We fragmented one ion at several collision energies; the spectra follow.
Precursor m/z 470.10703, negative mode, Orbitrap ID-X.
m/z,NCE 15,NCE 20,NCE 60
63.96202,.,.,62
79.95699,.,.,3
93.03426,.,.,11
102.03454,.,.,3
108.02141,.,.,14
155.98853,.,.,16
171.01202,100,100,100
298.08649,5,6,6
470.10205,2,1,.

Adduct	[M-H]-
Formula	C27H21NO5S
Class	Naphthalenes / Naphthols and derivatives
Smiles	COc1ccc(S(=O)(=O)Nc2cc(-c3c(O)ccc4ccccc34)c(O)c3ccccc23)cc1
